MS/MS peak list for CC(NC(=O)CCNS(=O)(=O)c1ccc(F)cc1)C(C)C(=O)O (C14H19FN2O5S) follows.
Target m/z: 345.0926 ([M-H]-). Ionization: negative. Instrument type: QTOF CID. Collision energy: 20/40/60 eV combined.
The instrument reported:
> "174.0032","100" = C6H5FNO2S-
> "170.0823","42" = C8H12NO3-
> "345.0933","36" = C14H18FN2O5S-
> "245.0408","19" = C9H10FN2O3S-
> "110.0416","16"
> "116.0711","4" = C5H10NO2-
> "158.9929","3" = C6H4FO2S-
> "79.9816","3" = H2NO2S-
CCS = 171.9
